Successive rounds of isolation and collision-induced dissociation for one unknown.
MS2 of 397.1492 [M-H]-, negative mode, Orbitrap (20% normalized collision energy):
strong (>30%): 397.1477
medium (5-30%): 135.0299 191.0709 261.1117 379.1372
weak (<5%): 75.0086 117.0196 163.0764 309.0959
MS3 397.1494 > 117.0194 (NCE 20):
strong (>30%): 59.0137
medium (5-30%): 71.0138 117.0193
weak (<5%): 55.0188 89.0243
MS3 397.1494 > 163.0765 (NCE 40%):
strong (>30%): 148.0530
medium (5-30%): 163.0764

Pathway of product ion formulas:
C19H25O9- -(C15H20O5)-> C4H5O4-
C19H25O9- -(C9H14O7)-> C10H11O2-
1. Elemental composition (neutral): C19H26O9
2. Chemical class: Lipids and lipid-like molecules > Prenol lipids > Sesquiterpenoids
3. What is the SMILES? C(O)(CO)C(O)C(=O)OCC(=C)C12OC1C1(C)C(=CC2=O)C(O)C(O)CC1C
